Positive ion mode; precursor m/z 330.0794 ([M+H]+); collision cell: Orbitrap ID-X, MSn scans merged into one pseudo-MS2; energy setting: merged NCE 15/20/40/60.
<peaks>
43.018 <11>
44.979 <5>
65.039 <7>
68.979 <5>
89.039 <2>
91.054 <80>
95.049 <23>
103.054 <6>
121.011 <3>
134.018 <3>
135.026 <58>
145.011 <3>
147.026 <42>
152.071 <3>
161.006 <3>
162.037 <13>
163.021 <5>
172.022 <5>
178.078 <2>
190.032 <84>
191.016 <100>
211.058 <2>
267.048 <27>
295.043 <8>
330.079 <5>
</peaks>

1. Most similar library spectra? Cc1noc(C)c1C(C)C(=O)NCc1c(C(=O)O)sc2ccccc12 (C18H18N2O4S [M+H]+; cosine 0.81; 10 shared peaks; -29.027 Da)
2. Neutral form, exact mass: 329.0722
3. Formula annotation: C17H15NO4S
4. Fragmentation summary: 267.048 C16H11O2S+, 191.016 C10H7O2S+, 190.032 C10H8NOS+, 162.037 C9H8NS+, 147.026 C9H7S+, 135.026 C8H7S+, 95.049 C6H7O+, 43.018 C2H3O+
5. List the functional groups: carboxylic acid, amide, benzene ring, furan, thiophene
6. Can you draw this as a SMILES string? Cc1ccc(CC(=O)NCc2c(C(=O)O)sc3ccccc23)o1
